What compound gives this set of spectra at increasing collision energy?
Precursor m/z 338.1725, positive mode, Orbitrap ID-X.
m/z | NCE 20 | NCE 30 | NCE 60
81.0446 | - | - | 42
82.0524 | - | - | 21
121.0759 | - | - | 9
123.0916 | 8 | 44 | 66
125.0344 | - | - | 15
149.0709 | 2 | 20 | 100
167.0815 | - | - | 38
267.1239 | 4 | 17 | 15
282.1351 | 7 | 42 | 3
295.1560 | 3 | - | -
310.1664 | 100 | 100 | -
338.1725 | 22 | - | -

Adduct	[M+H]+
Fragments	149.0709 C8H9N2O+, 123.0916 C7H11N2+, 82.0524 C4H6N2+, 81.0446 C4H5N2+
Formula	C17H19N7O
Smiles	CCn1nnnc1-c1cccc(NC(=O)c2cnc3n2CCCC3)c1
